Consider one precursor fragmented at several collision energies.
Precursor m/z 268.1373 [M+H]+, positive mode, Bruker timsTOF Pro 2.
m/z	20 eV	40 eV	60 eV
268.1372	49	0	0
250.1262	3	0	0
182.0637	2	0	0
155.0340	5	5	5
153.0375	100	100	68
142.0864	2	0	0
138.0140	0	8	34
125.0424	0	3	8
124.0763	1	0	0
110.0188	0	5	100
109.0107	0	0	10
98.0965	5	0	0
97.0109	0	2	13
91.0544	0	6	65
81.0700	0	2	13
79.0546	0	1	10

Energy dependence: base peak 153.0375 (C8H9OS+) at low CE -> 110.0188 (C6H6S+) at high CE.
1. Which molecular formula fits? C14H21NO2S
2. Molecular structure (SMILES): CCc1sc(C(=O)N2CCC(O)CC2C)cc1C
3. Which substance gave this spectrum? (2S,4S)-1-(5-ethyl-4-methylthiophene-2-carbonyl)-2-methylpiperidin-4-ol
